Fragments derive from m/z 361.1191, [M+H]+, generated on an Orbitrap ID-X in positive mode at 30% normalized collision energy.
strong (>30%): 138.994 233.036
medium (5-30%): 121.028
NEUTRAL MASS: 360.1128
FORMULA: C20H21ClO4
FRAGMENTS: 233.036 C13H10ClO2+, 138.994 C7H4ClO+, 121.028 C7H5O2+
CLASS: Benzene and substituted derivatives / Benzophenones
GROUPS: ester, ketone, benzene ring, aryl chloride
NAME: fenofibrate
SMILES: c1cc(C(=O)c2ccc(Cl)cc2)ccc1OC(C)(C)C(=O)OC(C)C
